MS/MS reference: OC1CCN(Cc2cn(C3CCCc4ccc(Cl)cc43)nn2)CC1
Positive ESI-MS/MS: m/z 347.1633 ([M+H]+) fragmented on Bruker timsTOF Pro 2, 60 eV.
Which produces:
tall (> 30 %): 130.0778 [C10H10+],129.0701 [C10H9+],125.0156 [C7H6Cl+],165.0467 [C10H10Cl+]. medium (5–30 %): 115.0545 [C9H7+],114.0917 [C6H12NO+],128.0622 [C10H8+],127.0544 [C10H7+]. short (≤ 5 %): 94.0658 [C6H8N+],83.0609,150.0236 [C9H7Cl+],82.0405 [C3H4N3+],82.0656 [C5H8N+],84.0811 [C5H10N+].
Ion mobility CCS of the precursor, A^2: 189.7
